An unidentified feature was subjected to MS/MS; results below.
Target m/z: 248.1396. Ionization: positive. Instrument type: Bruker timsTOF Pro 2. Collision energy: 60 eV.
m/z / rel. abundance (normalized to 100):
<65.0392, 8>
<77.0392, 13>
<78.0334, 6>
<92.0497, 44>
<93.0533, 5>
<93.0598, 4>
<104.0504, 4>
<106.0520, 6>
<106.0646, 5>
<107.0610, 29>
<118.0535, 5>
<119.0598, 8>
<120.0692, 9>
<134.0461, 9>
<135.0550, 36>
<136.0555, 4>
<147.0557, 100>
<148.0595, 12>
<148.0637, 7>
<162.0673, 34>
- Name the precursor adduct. [M+H]+
- Formula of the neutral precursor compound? C13H17N3O2
- Identify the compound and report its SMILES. CC(C)(C)C(=O)NCc1ccc2[nH]c(=O)[nH]c2c1
